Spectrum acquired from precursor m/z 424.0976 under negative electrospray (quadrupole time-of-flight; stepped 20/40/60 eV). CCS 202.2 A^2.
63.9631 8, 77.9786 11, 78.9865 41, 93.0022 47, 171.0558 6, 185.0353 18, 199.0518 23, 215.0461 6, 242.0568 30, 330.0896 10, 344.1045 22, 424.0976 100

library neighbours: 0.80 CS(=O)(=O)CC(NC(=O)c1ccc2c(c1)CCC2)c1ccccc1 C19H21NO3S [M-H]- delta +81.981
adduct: [M-H]-
formula: C21H19N3O5S
smiles: CS(=O)(=O)CC(NC(=O)Cn1cnc2c(oc3ccccc32)c1=O)c1ccccc1
